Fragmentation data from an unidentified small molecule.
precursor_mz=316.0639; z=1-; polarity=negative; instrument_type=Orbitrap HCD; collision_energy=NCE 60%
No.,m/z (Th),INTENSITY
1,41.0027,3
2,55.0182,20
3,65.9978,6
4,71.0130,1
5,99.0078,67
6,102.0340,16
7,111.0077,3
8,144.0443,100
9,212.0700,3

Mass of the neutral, [M-H]- basis: 316.0639 + 1.0073 = 317.0712 Da
30 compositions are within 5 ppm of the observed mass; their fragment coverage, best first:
C10H16N5O3PS +0.1 ppm, 100%
C9H12FN7O3S +1.7 ppm, 100%
C16H15NO4S -3.2 ppm, 100%
C16H12FNO5 +3.9 ppm, 100%
C14H14F3NO2S +4.5 ppm, 100%
C16H15NO4S or C16H12FNO5? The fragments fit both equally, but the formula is C16H15NO4S (-3.2 ppm, RDBE 10).
How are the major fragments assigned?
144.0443 C9H6NO-, loss of C7H8O3S
99.0078 C4H3O3-, loss of C12H11NOS
65.9978 C3NO-, loss of C13H14O3S
55.0182 C3H3O-, loss of C13H11NO3S
Structural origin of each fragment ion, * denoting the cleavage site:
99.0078 *C(=O)C(*)CC(=O)O
Hence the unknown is C1C(C(=O)c2ccccc2)=C2SCCN2C(=O)C1CC(=O)O, corresponding to C16H15NO4S.
